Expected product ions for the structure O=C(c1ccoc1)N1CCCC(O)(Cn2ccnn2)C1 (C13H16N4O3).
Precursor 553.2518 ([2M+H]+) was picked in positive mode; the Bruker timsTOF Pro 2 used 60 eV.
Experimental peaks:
strong, over 30%: [95.014]
medium, 5 to 30%: [96.084,115.054]
Ion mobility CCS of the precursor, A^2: 210.8
